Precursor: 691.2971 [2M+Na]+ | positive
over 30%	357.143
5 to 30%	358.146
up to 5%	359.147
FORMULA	C17H22N2O5
INSTRUMENT	Bruker timsTOF Pro 2
COLLISION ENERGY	40 eV
CCS	248.4
